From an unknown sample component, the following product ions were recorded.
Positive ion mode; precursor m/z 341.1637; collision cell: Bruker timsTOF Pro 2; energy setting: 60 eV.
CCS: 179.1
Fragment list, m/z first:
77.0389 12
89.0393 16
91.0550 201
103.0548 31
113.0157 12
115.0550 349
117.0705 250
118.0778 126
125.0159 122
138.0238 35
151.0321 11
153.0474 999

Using [M+H]+, the arithmetic 341.1637 - 1.0073 gives 340.1564 Da for M.
Mass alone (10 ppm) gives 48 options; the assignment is C17H25ClN2O3, error +3.1 ppm, RDBE 6.
Interpretation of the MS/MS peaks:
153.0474 C9H10Cl+, loss of C8H16N2O3
138.0238 C8H7Cl+, loss of C9H19N2O3
125.0159 C7H6Cl+, loss of C10H20N2O3; chlorobenzyl
118.0778 C9H10+, loss of C8H16ClN2O3
117.0705 C9H9+, loss of C8H17ClN2O3
115.0550 C9H7+, loss of C8H19ClN2O3
91.0550 C7H7+, loss of C10H19ClN2O3; benzyl/tropylium
Give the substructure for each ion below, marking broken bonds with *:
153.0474 *Cc1c(C)cc(Cl)cc1C
138.0238 *c1c(C)cc(Cl)cc1C
118.0778 *Cc1c(C)cc(*)cc1C
117.0705 *Cc1c(C)cc(*)cc1C
Match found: C17H25ClN2O3 / Cc1cc(Cl)cc(C)c1CN1CCOC(CN(C)CC(=O)O)C1
